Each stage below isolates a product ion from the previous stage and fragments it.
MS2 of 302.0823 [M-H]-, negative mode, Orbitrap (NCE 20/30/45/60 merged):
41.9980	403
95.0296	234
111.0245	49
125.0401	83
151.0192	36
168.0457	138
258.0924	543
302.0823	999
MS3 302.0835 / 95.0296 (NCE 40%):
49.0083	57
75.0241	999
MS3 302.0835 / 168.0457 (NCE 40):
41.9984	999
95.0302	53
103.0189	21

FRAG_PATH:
C16H13FNO4-, minus C10H9NO4 gives C6H4F-
1. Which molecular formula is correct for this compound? C16H14FNO4
2. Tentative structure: COc1ccc(F)cc1C(=O)NCc1ccc(C(=O)O)cc1
